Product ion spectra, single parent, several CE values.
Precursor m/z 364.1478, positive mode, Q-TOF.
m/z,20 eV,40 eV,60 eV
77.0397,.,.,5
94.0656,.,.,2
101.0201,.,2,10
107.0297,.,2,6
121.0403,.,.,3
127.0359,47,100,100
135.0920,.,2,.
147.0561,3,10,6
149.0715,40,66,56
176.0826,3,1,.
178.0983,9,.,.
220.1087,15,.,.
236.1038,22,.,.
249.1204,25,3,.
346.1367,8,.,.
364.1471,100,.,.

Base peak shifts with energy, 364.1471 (C18H20F2N3O3+) first, then 127.0359 (C7H5F2+) at the top of the ramp.
adduct	[M+H]+
fragments	236.1038 C11H14N3O3+, 127.0359 C7H5F2+
formula	C18H19F2N3O3
smiles	O=C(O)CCN(Cc1ccc(F)c(F)c1)C(=O)c1n[nH]c2c1CCCC2
